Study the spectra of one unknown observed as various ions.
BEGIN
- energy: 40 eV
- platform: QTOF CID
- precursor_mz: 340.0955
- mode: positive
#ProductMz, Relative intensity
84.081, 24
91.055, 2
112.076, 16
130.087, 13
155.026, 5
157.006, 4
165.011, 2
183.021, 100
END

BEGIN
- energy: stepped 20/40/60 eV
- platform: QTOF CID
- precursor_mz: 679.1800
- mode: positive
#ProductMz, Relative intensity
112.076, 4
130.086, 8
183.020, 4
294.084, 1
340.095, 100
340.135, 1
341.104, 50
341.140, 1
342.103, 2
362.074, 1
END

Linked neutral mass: 339.0882 from 340.0955 as [M+H]+; 339.0864 from 679.1800 as [2M+H]+
1. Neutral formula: C16H18ClNO5
2. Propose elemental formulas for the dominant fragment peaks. from the [M+H]+ precursor, 183.021 C9H8ClO2+; 155.026 C8H8ClO+; 130.087 C6H12NO2+; 112.076 C6H10NO+; 84.081 C5H10N+
3. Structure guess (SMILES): CC1(C(=O)O)CCN(C(=O)Cc2cc(Cl)c3c(c2)OCCO3)C1
